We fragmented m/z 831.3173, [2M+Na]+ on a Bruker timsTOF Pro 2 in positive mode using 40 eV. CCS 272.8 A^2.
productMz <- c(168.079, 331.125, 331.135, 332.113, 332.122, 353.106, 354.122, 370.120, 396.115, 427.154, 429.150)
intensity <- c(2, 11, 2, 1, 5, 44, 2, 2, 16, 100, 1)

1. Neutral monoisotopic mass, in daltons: 404.1631
2. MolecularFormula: C18H24N6O3S
3. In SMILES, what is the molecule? CCc1ccccc1-n1c(SCC(=O)NC(=O)NC)nnc1N1CCOCC1
